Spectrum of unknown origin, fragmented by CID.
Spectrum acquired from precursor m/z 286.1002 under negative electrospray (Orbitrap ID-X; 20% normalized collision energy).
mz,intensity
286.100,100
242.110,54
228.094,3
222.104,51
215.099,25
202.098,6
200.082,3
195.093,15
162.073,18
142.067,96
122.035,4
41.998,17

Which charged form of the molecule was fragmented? [M-H]-
Uncharged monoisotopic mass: 287.1081
What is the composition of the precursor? C12H14F2N3O3-
Give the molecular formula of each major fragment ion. 242.110 C11H14F2N3O-; 222.104 C11H13FN3O-; 202.098 C11H12N3O-; 195.093 C10H12FN2O-; 41.998 CNO-
Which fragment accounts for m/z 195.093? C10H12FN2O-
What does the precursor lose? CO2 (carbon dioxide) to 242.110
Which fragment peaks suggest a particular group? 41.998 = cyanate
What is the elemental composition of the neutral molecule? C12H15F2N3O3
Unsaturation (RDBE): 6
Which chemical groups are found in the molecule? carboxylic acid, amide, pyrazole
Write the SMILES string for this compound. O=C(O)Cn1cc(NC(=O)C2CCC(F)(F)CC2)cn1
